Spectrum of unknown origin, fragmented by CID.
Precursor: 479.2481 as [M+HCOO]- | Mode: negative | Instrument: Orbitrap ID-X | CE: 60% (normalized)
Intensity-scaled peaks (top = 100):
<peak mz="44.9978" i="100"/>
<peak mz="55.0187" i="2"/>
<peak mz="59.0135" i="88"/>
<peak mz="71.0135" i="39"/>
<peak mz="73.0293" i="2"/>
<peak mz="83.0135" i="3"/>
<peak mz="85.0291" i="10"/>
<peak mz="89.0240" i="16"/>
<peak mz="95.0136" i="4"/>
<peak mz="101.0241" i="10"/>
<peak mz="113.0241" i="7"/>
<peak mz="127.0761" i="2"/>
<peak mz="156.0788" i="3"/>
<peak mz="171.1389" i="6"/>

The [M+HCOO]- assignment implies a neutral mass of 479.2481 - 44.9982 = 434.2499 Da.
The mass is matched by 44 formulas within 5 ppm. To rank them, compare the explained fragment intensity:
C18H30N10O3 -0.8 ppm, 100%
C25H38O4S +1.9 ppm, 100%
C17H34N6O7 +2.3 ppm, 100%
C21H38O9 -3.9 ppm, 100%
C22H36F2O6 +4.4 ppm, 100%
Equal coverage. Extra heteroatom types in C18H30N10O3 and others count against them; C21H38O9 stands (-3.9 ppm, RDBE 3).
Peak-by-peak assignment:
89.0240 C3H5O3-, loss of C19H34O8
85.0291 C4H5O2-, loss of C18H34O9
71.0135 C3H3O2-, loss of C19H36O9
59.0135 C2H3O2-, loss of C20H36O9; acetate or sugar cross-ring ion
44.9978 CHO2-, loss of C21H38O9
Output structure CC(C)CCC1(O)C(=O)C(C)(C)C(OC2OC(CO)C(O)C(O)C2O)C(C)(C)C1O, formula C21H38O9.
Why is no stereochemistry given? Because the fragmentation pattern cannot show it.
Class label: Lipids and lipid-like molecules / Prenol lipids
